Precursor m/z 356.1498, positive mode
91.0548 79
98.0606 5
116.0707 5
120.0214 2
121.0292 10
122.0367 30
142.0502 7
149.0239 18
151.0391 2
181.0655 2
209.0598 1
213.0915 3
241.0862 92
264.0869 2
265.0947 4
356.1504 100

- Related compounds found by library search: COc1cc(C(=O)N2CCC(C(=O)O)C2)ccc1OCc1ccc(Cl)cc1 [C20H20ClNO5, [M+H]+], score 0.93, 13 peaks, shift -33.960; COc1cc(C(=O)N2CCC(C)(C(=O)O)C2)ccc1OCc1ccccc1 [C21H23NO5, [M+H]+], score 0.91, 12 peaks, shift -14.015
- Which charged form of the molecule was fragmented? [M+H]+
- exact_mass_neutral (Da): 355.1420
- What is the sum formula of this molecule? C20H21NO5
- MS2 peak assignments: 241.0862 C15H13O3+; 149.0239 C8H5O3+; 142.0502 C6H8NO3+; 122.0367 C7H6O2+; 121.0292 C7H5O2+; 116.0707 C5H10NO2+; 98.0606 C5H8NO+; 91.0548 C7H7+
- Any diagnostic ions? 91.0548 = benzyl/tropylium
- Give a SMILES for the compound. COc1cc(C(=O)N2CCC(C(=O)O)C2)ccc1OCc1ccccc1
- Title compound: 1-[4-(benzyloxy)-3-methoxybenzoyl]pyrrolidine-3-carboxylic acid
- Instrument: Bruker timsTOF Pro 2
- Collision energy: stepped 20/40/60 eV
- Collision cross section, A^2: 189.1
